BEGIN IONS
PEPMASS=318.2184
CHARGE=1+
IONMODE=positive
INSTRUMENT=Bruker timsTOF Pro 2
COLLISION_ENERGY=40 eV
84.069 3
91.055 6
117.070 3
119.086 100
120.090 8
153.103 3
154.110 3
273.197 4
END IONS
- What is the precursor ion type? [M+H]+
- Possible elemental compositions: C11H27N9S (+0.3 ppm), C18H27N3O2 (+2.5 ppm), C13H27F4N3O (+6.6 ppm); 12 CHNOPSFCl formulas within 10 ppm
- Formula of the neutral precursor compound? C18H27N3O2
- Exercise: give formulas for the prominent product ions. 273.197 C17H25N2O+, 154.110 C8H14N2O+, 119.086 C9H11+, 91.055 C7H7+
- Neutral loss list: CH3NO (formamide (or NH3 + CO)) to 273.197
- Key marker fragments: 91.055 = benzyl/tropylium
- Enter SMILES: Cc1cccc(CN2CCN(C3(C(N)=O)CCOC3)CC2)c1C
